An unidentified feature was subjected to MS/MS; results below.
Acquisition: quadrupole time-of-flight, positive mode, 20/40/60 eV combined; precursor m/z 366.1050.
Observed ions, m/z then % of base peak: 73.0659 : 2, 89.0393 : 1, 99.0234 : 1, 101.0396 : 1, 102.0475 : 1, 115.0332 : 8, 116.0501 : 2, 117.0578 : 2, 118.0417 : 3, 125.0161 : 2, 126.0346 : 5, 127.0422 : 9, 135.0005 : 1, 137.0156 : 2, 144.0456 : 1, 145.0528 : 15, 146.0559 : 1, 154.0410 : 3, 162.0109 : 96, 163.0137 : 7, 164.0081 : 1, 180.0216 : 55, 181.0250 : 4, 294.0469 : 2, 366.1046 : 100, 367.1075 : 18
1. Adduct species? [M+H]+
2. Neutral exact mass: 365.0965
3. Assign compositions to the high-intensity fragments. 180.0216 C9H7ClNO+; 162.0109 C9H5ClN+; 115.0332 C4H7N2S+
4. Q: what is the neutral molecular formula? C17H20ClN3O2S
5. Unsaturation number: 9
6. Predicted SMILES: CCc1nnsc1C(=O)N1CC(c2ccccc2Cl)OCC1(C)C
7. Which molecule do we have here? 2-(2-chlorophenyl)-4-(4-ethyl-1,2,3-thiadiazole-5-carbonyl)-5,5-dimethylmorpholine
